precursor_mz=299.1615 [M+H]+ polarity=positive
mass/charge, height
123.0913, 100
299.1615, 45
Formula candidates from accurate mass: C15H18N6O (0.0 ppm), C17H21F3O (-0.8 ppm), C20H20F2 (+3.1 ppm), C12H19FN6O2 (-3.8 ppm), C14H22F4O2 (-4.6 ppm); 15 CHNOPSFCl formulas within 5 ppm. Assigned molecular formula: C15H18N6O. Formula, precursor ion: C15H19N6O+. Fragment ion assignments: 123.0913 C7H11N2+. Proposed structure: Cc1nn(C)c(C)c1CC(C)c1nc(-c2cnccn2)no1. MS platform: Orbitrap ID-X. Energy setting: NCE 20%.
